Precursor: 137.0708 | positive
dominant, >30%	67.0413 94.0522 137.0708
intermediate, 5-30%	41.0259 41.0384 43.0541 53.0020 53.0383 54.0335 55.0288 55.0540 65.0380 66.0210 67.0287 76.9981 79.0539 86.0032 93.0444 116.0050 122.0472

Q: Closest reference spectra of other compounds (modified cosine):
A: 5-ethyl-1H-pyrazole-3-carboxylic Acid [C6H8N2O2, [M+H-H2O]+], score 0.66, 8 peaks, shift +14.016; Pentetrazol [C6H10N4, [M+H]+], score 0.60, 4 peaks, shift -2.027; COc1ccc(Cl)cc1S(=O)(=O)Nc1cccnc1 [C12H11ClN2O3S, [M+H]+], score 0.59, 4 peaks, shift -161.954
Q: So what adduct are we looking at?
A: [M+H-H2O]+
Q: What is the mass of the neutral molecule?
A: 154.0742
Q: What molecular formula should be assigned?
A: C7H10N2O2
Q: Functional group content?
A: carboxylic acid; pyrazole
Q: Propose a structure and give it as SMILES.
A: CC(C)c1cc(C(=O)O)n[nH]1
Q: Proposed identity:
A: 5-isopropyl-1H-pyrazole-3-carboxylic acid
Q: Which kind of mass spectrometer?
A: Orbitrap ID-X, MSn scans merged into one pseudo-MS2
Q: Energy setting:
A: merged NCE 20/40/45/60
